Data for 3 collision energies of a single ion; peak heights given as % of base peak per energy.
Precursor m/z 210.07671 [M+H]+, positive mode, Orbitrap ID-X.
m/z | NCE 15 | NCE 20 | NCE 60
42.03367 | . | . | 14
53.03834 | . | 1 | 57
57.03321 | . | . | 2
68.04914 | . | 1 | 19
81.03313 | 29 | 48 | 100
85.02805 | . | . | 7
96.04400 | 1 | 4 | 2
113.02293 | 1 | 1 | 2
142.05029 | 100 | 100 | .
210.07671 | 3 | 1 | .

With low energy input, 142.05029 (C6H8NO3+) is the prominent product ion; with high energy input, 81.03313 (C5H5O+) is.
1. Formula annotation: C10H11NO4
2. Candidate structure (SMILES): O=C(O)C1CC(=O)N(Cc2ccco2)C1
